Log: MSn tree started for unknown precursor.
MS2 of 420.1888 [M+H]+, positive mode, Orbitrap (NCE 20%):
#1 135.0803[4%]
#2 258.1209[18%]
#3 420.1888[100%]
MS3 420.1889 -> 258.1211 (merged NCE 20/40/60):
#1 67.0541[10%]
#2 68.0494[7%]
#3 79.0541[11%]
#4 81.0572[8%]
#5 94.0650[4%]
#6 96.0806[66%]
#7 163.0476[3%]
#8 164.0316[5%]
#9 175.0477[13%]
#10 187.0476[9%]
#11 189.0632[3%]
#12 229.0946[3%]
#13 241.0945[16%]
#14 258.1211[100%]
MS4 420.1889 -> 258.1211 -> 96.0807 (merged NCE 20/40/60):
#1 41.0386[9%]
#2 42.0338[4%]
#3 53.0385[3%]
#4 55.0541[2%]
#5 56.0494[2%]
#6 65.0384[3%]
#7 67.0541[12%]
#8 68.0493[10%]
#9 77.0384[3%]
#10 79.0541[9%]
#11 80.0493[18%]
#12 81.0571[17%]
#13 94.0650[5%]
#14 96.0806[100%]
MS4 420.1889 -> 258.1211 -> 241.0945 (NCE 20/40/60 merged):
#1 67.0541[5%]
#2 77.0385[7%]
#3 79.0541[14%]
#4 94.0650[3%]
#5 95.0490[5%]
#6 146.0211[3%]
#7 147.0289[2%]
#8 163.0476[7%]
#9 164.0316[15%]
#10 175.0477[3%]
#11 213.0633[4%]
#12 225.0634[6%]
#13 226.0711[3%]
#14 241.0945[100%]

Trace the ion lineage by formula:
C22H25F3N3O2+ -(C10H10O2)-> C12H15F3N3+ -(C6H5F3N2)-> C6H10N+
C22H25F3N3O2+ -(C10H10O2)-> C12H15F3N3+ -(H3N)-> C12H12F3N2+
FORMULA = C22H24F3N3O2
SMILES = COc1ccc(CC(=O)N2CCC3CN(c4ccc(C(F)(F)F)cn4)CC32)cc1C
